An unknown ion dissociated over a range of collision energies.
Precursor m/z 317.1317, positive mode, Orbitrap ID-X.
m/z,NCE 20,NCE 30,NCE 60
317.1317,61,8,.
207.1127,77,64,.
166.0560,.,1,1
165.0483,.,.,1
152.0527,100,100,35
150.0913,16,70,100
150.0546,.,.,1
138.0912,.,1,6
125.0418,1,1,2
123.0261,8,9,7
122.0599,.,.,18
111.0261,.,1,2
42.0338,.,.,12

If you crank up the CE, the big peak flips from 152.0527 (C8H10NS+) to 150.0913 (C9H12NO+).
Ion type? [M+H]+
Formula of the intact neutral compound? C17H20N2O2S
Output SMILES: C1Cc2sccc2CN1CC(=O)Nc1ccc(OCC)cc1
Putative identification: N-(4-ethoxyphenyl)-2-{4H,5H,6H,7H-thieno[3,2-c]pyridin-5-yl}acetamide
